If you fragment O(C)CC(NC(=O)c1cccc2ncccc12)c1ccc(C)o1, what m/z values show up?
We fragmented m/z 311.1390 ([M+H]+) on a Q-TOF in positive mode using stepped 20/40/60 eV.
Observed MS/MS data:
strong (>30%): 139.0761 [C8H11O2+] 173.0720 [C10H9N2O+] 311.1398 [C18H19N2O3+]
medium (5-30%): 128.0501 [C9H6N+] 129.0579 [C9H7N+] 130.0656 [C9H8N+] 155.0614 [C10H7N2+] 158.0613 [C10H8NO+]
CCS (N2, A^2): 180.9
